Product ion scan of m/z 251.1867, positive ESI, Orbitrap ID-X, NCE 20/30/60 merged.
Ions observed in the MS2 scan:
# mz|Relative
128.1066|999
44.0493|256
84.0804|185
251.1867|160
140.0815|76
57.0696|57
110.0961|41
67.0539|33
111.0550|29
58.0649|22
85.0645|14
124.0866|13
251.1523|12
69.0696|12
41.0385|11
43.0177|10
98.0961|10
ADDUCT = [M+H]+
FORMULA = C13H22N4O
SMILES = CC1CN(Cc2nnc(C3CC3)n2C)CCC1O
